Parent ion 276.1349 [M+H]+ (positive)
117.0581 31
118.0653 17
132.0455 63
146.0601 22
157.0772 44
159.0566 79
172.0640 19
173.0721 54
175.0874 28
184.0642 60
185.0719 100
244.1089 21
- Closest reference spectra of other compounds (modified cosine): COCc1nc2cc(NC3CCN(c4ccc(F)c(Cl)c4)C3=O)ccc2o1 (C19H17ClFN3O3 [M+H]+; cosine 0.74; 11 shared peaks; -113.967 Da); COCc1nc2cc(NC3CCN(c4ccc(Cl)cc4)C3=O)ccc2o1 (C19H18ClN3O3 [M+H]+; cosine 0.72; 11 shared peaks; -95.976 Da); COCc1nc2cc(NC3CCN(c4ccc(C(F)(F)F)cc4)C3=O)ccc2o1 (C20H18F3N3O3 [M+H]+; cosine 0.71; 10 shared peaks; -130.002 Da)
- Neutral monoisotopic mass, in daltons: 275.1270
- What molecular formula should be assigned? C14H17N3O3
- Best-matching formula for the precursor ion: C14H18N3O3+
- MS2 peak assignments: 185.0719 C11H9N2O+; 184.0642 C11H8N2O+; 173.0721 C10H9N2O+; 159.0566 C9H7N2O+; 132.0455 C8H6NO+
- Can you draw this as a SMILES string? COCc1nc2cc(NC3CCN(C)C3=O)ccc2o1
- Which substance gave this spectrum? 3-{[2-(methoxymethyl)-1,3-benzoxazol-5-yl]amino}-1-methylpyrrolidin-2-one
- Instrument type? Bruker timsTOF Pro 2
- Energy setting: 40 eV
- Collision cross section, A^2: 166.1
